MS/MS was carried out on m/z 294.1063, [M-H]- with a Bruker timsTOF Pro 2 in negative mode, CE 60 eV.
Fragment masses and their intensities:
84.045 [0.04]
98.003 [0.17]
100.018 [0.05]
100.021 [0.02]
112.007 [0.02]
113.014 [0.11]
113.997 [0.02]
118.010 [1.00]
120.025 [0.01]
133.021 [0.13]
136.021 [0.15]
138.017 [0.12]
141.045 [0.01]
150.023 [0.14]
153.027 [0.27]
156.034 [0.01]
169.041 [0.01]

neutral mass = 295.1132
formula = C14H15F2N3O2
rdbe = 8
groups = lactam; alcohol; aniline nitrogen; nitrile; benzene ring; aryl fluoride
smiles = N#Cc1cc(F)c(NCC(O)CN2CCCC2=O)c(F)c1
